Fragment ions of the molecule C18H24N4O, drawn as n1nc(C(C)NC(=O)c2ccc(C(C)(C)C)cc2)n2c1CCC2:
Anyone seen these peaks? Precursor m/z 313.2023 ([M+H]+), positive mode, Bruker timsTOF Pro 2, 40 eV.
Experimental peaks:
105.070 (3) 110.072 (17)(C5H8N3+) 118.078 (3)(C9H10+) 133.102 (3)(C10H13+) 136.087 (19)(C7H10N3+) 146.073 (9) 161.097 (100)(C11H13O+) 313.203 (4)(C18H25N4O+)
